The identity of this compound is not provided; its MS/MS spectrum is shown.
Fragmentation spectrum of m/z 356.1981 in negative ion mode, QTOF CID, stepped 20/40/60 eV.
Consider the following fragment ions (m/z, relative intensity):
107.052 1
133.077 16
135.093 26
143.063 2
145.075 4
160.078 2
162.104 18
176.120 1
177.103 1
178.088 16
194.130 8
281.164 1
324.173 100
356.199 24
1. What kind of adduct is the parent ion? [M-H]-
2. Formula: C20H27N3O3
3. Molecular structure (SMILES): c1(CCC(=O)N2CC(OC)CC2c2nc(C)c(C)[nH]2)cccc(OC)c1
